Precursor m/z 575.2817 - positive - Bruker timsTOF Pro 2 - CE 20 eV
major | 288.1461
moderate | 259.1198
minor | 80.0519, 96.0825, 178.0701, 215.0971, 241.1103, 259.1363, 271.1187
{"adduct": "[2M+H]+", "formula": "C14H17N5O2", "fragments": "288.1461 C14H18N5O2+, 259.1198 C13H15N4O2+", "smiles": "Cn1ccc(-c2cc(C(=O)NC3CC4(C3)CC4N)no2)n1"}
